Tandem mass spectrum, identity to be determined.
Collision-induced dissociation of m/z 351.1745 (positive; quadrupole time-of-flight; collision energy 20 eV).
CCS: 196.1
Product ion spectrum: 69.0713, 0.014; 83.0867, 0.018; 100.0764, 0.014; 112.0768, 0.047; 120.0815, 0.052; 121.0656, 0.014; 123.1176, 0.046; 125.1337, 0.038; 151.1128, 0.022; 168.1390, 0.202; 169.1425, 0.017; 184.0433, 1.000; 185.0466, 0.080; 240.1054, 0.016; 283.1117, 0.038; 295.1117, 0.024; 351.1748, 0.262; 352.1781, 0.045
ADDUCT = [M+H]+
NEUTRAL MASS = 350.1664
NEUTRAL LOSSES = C5H8 (isoprene (C5H8)) to 283.1117
FORMULA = C18H26N2O3S
RDBE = 7
SMILES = CC(C)=CC1C(C(=O)NC(C)c2ccc(S(N)(=O)=O)cc2)C1(C)C
